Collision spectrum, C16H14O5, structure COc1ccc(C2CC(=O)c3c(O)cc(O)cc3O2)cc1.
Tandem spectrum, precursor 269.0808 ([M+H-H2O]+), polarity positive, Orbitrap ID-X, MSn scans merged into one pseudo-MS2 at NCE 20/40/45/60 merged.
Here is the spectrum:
LARGE (above 30% of base peak): 152.062 213.091 269.081
MEDIUM (5-30%): 118.041 150.046 169.065 197.060 226.063 237.055 254.058
